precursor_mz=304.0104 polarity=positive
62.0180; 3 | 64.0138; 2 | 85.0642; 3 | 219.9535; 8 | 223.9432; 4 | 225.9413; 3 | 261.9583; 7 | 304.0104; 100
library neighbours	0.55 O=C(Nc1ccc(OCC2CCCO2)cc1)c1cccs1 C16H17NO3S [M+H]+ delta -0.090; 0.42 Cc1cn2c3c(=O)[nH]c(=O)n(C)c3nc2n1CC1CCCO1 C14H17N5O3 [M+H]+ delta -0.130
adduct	[M+H]+
neutral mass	303.0041
formula	C10H14BrN3OS
groups	thioether; pyrimidine; aryl bromide
smiles	CSc1ncc(Br)c(NCC2CCCO2)n1
instrument	Orbitrap ID-X
collision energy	NCE 20
